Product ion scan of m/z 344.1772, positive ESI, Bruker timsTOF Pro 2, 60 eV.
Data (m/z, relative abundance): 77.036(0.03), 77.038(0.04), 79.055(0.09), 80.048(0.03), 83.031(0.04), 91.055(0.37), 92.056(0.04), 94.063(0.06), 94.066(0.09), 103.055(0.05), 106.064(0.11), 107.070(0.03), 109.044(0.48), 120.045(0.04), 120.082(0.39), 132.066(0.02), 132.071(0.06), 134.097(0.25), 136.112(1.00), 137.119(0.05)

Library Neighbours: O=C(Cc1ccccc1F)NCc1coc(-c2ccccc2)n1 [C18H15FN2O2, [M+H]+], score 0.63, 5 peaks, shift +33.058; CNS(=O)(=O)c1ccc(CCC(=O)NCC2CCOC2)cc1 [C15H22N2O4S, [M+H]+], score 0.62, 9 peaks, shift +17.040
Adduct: [M+H]+
Candidate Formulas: C19H22FN3O2 (+0.9 ppm), C13H28Cl2FN5 (-1.9 ppm), C11H21N9O4 (-5.0 ppm), C11H27ClFN7S (-6.4 ppm); 41 CHNOPSFCl formulas within 10 ppm
Formula: C19H22FN3O2
Smiles: CC(C)c1ccccc1NC(=O)CNC(=O)NCc1ccc(F)cc1
